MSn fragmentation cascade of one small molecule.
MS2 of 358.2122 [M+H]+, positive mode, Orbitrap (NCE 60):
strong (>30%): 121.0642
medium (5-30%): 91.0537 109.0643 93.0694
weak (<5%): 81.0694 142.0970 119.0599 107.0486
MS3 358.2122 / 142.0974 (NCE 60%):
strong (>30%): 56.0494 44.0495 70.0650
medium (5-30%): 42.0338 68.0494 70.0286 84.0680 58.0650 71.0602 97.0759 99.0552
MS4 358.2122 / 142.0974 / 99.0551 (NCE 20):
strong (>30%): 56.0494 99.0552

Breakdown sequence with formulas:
C20H28N3O3+, minus C14H16O2 gives C6H12N3O+, minus C2H5N gives C4H7N2O+
Formula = C20H27N3O3
Smiles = COc1ccccc1C1(C(=O)N2CCN3C(=O)NCC3C2)CCCCC1
